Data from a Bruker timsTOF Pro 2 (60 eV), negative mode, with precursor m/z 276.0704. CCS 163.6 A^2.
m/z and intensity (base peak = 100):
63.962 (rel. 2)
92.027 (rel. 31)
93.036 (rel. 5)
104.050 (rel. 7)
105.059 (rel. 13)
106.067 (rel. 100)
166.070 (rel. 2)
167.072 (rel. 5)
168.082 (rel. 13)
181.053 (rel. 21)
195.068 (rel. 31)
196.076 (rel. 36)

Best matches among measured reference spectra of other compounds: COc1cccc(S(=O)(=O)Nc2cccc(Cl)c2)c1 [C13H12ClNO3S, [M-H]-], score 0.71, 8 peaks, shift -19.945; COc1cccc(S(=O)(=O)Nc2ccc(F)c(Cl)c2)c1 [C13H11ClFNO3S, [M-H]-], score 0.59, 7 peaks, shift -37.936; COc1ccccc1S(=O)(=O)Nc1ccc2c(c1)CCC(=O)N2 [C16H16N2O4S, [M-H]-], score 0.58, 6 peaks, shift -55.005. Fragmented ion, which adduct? [M-H]-. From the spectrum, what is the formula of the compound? C14H15NO3S. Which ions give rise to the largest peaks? 106.067 C7H8N-, 105.059 C7H7N-, 104.050 C7H6N-, 93.036 C6H5O-, 92.027 C6H4O-. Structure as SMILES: COc1cccc(S(=O)(=O)Nc2ccc(C)cc2)c1.
